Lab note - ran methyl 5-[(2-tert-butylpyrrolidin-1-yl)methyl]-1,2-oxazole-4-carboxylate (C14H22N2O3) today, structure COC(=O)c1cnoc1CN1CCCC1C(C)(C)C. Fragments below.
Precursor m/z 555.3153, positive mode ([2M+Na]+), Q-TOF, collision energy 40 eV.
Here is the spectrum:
140.1436 590
162.0176 31
168.1385 42
289.1522 999
